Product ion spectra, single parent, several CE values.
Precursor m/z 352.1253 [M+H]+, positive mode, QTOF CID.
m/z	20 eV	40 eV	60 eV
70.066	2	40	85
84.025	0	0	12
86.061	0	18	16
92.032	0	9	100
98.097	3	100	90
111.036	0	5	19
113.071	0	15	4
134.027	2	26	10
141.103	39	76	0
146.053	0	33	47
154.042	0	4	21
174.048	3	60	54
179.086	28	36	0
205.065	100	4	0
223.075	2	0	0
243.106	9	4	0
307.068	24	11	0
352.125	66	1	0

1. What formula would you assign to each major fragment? 307.068 C10H13F2N4O3S+, 205.065 C7H13N2O3S+, 174.048 C6H6F2N3O+, 146.053 C5H6F2N3+, 113.071 C5H9N2O+, 111.036 C5H4FN2+, 86.061 C4H8NO+, 70.066 C4H8N+
2. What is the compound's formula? C12H19F2N5O3S
3. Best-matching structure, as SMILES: CCNS(=O)(=O)C1CCN(C(=O)Nc2cnn(CC(F)F)c2)C1
4. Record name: N-[1-(2,2-difluoroethyl)-1H-pyrazol-4-yl]-3-(ethylsulfamoyl)pyrrolidine-1-carboxamide
